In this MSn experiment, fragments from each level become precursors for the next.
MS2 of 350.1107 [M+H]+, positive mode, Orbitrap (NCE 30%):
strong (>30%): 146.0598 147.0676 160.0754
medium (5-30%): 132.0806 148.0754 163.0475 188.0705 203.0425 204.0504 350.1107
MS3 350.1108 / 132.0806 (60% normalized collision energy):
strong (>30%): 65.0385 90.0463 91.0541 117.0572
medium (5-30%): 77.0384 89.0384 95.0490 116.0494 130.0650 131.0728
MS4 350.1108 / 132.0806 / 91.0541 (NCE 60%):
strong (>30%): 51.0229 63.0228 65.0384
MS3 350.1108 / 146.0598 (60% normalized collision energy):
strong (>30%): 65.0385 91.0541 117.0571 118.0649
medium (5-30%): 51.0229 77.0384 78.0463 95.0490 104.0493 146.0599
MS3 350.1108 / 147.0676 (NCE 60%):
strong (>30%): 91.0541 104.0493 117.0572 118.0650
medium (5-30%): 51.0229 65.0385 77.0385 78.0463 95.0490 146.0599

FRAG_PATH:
C17H15F3N3O2+, minus C8H5F3N2O2 gives C9H10N+, minus C2H3N gives C7H7+
C17H15F3N3O2+, minus C8H7F3N2O gives C9H8NO+
C17H15F3N3O2+, minus C8H6F3N2O gives C9H9NO+
formula	C17H14F3N3O2
smiles	Cn1ccc2c(OCC(=O)Nc3ccc(C(F)(F)F)nc3)cccc21
name	EiM08-38345
